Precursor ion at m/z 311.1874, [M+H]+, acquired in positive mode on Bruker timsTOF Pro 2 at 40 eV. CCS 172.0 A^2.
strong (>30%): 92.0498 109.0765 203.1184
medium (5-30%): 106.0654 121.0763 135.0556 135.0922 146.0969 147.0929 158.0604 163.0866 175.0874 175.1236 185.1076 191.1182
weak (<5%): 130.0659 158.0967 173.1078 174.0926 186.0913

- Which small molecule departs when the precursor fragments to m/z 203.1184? C6H8N2
- Formula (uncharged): C18H22N4O
- Compound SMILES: Cc1cccc(NC(=O)C2CCCN(Cc3ccccn3)C2)n1
